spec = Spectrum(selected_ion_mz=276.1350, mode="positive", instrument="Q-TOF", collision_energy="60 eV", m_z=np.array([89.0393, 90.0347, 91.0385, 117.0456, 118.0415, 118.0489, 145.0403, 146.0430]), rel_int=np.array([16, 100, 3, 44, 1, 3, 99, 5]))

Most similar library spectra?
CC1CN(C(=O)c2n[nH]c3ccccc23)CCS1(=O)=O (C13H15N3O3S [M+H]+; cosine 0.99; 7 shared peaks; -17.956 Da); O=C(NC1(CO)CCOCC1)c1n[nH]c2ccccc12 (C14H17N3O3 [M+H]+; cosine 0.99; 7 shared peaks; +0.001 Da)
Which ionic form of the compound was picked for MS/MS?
[M+H]+
Formula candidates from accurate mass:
C6H19ClFN7O2 (+1.6 ppm), C14H17N3O3 (+2.7 ppm), C11H21ClF3NO (+4.9 ppm), C14H20ClF2N (+9.0 ppm), C11H21N3O3S (-9.6 ppm); 17 CHNOPSFCl formulas within 10 ppm
Write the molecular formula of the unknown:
C14H17N3O3
What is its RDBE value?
8
What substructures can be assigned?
carboxylic acid; amide; benzene ring; pyrazole
Deduced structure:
CCC(C)N(CC(=O)O)C(=O)c1n[nH]c2ccccc12
